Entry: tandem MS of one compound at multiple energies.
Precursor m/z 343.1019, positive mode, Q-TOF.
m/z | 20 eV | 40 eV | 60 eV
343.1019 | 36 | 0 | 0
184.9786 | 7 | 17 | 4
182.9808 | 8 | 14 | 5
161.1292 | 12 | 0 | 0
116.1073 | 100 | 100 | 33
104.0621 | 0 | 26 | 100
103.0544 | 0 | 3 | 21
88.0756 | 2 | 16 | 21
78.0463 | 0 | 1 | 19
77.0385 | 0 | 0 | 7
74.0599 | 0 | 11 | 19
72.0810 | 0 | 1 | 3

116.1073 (C6H14NO+) is most intense at low collision energy but is overtaken by 104.0621 (C8H8+) at high collision energy.
- Which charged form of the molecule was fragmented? [M+H]+
- Assigned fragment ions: 182.9808 C8H8Br+, 161.1292 C7H17N2O2+, 116.1073 C6H14NO+, 104.0621 C8H8+, 103.0544 C8H7+, 88.0756 C4H10NO+, 78.0463 C6H6+, 74.0599 C3H8NO+
- Molecular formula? C15H23BrN2O2
- What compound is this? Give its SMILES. CCCN(CCO)CC(=O)NC(C)c1ccc(Br)cc1
- Library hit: N-[1-(4-bromophenyl)ethyl]-2-[(2-hydroxyethyl)(propyl)amino]acetamide
